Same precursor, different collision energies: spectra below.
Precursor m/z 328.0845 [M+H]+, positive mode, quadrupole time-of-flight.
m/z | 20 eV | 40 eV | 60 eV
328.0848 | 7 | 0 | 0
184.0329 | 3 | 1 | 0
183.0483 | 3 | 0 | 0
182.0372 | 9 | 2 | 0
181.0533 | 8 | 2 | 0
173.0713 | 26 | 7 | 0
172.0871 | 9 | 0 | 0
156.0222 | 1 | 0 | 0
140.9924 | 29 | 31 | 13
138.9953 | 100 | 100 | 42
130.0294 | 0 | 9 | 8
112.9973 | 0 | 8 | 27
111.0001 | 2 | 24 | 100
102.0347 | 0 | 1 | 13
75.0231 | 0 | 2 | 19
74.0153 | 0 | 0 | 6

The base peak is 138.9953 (C7H4ClO+) when the collision energy is low and 111.0001 (C6H4Cl+) when it is high.
1. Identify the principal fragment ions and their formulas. 173.0713 C10H9N2O+; 138.9953 C7H4ClO+; 111.0001 C6H4Cl+; 102.0347 C7H4N+; 75.0231 C6H3+
2. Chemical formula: C17H14ClN3O2
3. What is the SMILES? Clc1ccccc1C(=O)NCCNC(=O)c1cccc(C#N)c1
4. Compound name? N-{2-[(2-chlorophenyl)formamido]ethyl}-3-cyanobenzamide
